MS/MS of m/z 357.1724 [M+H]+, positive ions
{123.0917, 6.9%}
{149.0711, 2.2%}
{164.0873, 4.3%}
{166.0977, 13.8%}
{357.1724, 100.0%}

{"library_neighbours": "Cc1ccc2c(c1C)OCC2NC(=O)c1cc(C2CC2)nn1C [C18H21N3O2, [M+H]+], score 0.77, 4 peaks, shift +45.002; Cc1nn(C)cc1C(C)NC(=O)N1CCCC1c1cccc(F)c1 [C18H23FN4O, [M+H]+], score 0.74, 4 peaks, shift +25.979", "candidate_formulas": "C20H25N2O2P (-0.7 ppm), C19H21FN4O2 (+0.8 ppm), C16H22F2N4O3 (-2.5 ppm), C11H25FN6O4S (+2.6 ppm); 31 CHNOPSFCl formulas within 5 ppm", "formula": "C19H21FN4O2", "precursor_ion": "C19H22FN4O2+", "groups": "amide, lactam, benzene ring, imidazole, aryl fluoride", "smiles": "O=C(NC1CCCN(c2ccccc2F)C1=O)c1cnc2n1CCCC2", "instrument": "Orbitrap ID-X", "collision_energy": "NCE 20%"}
